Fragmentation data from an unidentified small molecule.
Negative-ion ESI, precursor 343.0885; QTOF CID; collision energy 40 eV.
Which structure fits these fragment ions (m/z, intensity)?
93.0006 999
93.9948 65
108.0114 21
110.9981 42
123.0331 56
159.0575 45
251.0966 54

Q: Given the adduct [M-H]-, what is the neutral mass? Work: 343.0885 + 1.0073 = 344.0958 Da.
Accurate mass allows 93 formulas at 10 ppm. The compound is C15H21ClN2O3S (-1.1 ppm, 6 rings plus double bonds).
Can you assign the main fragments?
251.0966 C13H16ClN2O-, loss of C2H4O2S
93.0006 C2H5O2S-, loss of C13H15ClN2O
Matched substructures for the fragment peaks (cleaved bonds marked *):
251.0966 *NCC(=O)N1CCCCC1c1cccc(Cl)c1
93.0006 *S(=O)(=O)CC
All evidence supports C15H21ClN2O3S with the connectivity CCS(=O)(=O)NCC(=O)N1CCCCC1c1cccc(Cl)c1.
